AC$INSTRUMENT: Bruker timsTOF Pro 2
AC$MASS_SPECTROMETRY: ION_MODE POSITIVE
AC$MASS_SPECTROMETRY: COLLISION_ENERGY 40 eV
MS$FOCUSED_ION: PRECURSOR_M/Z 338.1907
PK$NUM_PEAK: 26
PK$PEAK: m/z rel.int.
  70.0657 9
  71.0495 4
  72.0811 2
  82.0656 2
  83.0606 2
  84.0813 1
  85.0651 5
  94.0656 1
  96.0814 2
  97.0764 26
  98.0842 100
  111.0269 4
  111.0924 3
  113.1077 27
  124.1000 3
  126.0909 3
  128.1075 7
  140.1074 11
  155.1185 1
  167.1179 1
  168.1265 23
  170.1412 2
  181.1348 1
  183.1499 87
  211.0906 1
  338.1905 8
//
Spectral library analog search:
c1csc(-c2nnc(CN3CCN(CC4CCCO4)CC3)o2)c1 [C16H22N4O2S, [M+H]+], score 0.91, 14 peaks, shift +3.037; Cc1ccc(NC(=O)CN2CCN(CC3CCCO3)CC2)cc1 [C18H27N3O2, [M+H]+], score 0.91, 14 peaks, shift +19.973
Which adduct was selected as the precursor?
[M+H]+
Formula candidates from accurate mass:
C10H27N9S2 (+1.0 ppm), C17H27N3O2S (+3.0 ppm), C16H26F3NO3 (-9.1 ppm); 28 CHNOPSFCl formulas within 10 ppm
Write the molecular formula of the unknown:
C17H27N3O2S
Annotate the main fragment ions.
183.1499 C10H19N2O+, 168.1265 C9H16N2O+, 140.1074 C8H14NO+, 128.1075 C7H14NO+, 113.1077 C6H13N2+, 98.0842 C5H10N2+, 97.0764 C5H9N2+, 70.0657 C4H8N+
Key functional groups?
amide; tertiary amine; piperazine; thiophene
Tentative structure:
O=C(CN1CCN(CC2CCCO2)CC1)NCCc1ccsc1
